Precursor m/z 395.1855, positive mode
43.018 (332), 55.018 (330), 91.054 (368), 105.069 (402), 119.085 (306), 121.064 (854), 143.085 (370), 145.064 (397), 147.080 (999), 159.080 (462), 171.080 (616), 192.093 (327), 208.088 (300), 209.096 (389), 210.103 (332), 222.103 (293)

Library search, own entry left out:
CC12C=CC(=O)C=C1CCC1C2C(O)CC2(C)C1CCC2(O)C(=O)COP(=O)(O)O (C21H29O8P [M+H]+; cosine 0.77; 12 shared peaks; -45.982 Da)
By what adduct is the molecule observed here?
[M+H]+
Chemical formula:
C21H27FO6
To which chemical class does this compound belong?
Lipids and lipid-like molecules > Steroids and steroid derivatives > Hydroxysteroids
Substructure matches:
ketone; alcohol; steroid-type tetracycle
Enter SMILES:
C1CC2C3CC(O)C(O)(C(=O)CO)C3(C)CC(O)C2(F)C2(C)C=CC(=O)C=C12
Proposed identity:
triamcinolone
Which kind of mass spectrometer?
Orbitrap ID-X
Collision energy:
60% (normalized)
